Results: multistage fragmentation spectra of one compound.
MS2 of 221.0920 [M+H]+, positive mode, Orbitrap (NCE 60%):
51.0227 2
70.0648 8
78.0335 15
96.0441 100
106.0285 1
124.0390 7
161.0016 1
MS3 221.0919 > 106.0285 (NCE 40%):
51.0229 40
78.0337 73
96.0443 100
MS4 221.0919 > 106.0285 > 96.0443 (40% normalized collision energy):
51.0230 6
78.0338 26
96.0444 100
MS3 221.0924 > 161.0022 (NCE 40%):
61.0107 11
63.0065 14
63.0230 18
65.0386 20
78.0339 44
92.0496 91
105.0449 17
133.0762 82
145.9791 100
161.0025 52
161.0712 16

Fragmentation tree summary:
C11H13N2O3+ -(C5H9NO2)-> C6H4NO+
1. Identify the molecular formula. C11H12N2O3
2. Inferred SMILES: O=C(O)C1CCCN1C(=O)c1ccccn1
